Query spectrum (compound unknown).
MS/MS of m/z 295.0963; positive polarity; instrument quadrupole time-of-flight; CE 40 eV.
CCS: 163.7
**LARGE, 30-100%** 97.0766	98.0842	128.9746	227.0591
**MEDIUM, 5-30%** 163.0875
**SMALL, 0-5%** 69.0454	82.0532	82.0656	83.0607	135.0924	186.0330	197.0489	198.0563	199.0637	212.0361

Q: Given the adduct [M+H]+, what is the neutral mass? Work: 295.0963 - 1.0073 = 294.0890 Da.
Mass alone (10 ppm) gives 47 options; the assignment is C13H15ClN4O2, error +2.3 ppm, RDBE 8.
Fragment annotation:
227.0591 C10H12ClN2O2+, loss of C3H4N2
128.9746 C5H2ClO2+, loss of C8H14N4
98.0842 C5H10N2+, loss of C8H6ClN2O2
97.0766 C5H9N2+, loss of C8H7ClN2O2
83.0607 C4H7N2+, loss of C9H9ClN2O2
69.0454 C3H5N2+, loss of C10H11ClN2O2
So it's CN1CCN(C(=O)c2ccc(Cl)o2)CC1c1ncc[nH]1, which fits C13H15ClN4O2.
